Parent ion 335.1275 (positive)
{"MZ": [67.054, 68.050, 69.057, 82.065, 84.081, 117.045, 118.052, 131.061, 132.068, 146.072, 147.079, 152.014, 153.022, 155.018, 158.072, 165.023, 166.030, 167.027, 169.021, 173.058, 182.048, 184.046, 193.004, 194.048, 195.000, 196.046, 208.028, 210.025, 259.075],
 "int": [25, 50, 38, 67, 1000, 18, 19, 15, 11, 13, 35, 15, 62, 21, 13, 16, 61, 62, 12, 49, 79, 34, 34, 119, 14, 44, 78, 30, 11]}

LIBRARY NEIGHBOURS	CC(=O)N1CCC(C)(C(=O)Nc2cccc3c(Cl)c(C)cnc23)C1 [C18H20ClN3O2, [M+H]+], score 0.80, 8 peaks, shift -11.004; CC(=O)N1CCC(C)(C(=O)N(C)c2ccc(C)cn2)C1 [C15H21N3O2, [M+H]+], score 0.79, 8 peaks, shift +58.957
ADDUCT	[M+H]+
CANDIDATE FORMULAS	C11H16F2N6O4 (+0.3 ppm), C16H19ClN4O2 (+1.7 ppm), C22H14N4 (-4.9 ppm); 76 CHNOPSFCl formulas within 10 ppm
FORMULA	C16H19ClN4O2
SMILES	CC(=O)N1CCC(C)(C(=O)Nc2nc3cccc(Cl)c3n2C)C1
NAME	1-acetyl-N-(7-chloro-1-methyl-1H-1,3-benzodiazol-2-yl)-3-methylpyrrolidine-3-carboxamide
INSTRUMENT	Bruker timsTOF Pro 2
COLLISION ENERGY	60 eV
CCS	173.5
